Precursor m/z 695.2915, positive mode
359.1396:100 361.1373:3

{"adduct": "[2M+Na]+", "neutral_mass": "336.1508", "formula": "C17H24N2O3S", "fragments": "359.1396 C17H24N2NaO3S+", "instrument": "Bruker timsTOF Pro 2", "collision_energy": "20/40/60 eV combined", "ccs": "255.8"}
